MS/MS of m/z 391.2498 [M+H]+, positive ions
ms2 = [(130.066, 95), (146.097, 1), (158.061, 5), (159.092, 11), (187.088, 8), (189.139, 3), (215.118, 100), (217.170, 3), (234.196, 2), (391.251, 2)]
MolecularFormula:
C24H30N4O
Candidate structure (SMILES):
Cc1cccc(N2CCN(CCCNC(=O)Cc3c[nH]c4ccccc34)CC2)c1
Instrument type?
Bruker timsTOF Pro 2
CE:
40 eV
CCS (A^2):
201.3
